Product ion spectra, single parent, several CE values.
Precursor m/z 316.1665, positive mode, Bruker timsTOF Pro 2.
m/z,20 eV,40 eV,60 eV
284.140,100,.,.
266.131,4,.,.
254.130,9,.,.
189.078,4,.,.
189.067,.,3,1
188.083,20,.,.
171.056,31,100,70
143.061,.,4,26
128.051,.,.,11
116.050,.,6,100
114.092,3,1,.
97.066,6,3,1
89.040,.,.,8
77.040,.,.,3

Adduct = [M+H]+
Formula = C17H21N3O3
Smiles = COC1(CNC(=O)c2c[nH]c(-c3ccccc3)n2)CCOCC1
